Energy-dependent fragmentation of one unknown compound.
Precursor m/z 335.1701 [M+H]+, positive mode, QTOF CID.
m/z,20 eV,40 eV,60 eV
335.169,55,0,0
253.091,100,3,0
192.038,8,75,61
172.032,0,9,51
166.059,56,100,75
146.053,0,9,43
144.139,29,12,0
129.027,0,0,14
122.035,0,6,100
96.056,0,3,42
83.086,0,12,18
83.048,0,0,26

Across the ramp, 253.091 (C8H12F3N4O2+) is the base peak at the low end and 122.035 (C5H4N3O+) at the high end.
Note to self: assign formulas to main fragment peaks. 253.091 C8H12F3N4O2+; 192.038 C6H5F3N3O+; 172.032 C6H4F2N3O+; 166.059 C5H7F3N3+; 144.139 C8H18NO+; 122.035 C5H4N3O+; 96.056 C4H6N3+; 83.086 C6H11+. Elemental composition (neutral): C14H21F3N4O2. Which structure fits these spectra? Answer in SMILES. O=C(Nc1ccn(CC(F)(F)F)n1)N(CCO)C1CCCCC1.
